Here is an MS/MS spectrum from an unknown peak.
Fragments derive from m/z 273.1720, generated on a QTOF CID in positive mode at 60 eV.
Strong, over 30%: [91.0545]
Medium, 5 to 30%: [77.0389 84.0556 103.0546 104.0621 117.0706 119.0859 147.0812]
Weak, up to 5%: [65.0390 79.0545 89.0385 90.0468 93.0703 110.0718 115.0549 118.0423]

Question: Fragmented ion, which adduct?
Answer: [M+H]+
Question: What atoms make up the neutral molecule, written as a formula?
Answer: C15H20N4O
Question: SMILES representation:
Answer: CCCc1ccc(C(=O)NC(C)c2nncn2C)cc1
